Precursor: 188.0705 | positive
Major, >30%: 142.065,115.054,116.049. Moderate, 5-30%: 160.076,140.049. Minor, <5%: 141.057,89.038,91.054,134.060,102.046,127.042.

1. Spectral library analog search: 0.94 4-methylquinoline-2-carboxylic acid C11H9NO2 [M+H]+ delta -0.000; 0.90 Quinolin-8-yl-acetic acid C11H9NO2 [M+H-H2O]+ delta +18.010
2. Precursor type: [M+H]+
3. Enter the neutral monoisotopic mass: 187.0633
4. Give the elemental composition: C11H9NO2
5. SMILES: c1c(C)ccc2nc(C(=O)O)ccc12
6. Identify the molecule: 6-methylquinoline-2-carboxylic acid
7. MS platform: Orbitrap ID-X
8. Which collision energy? NCE 60
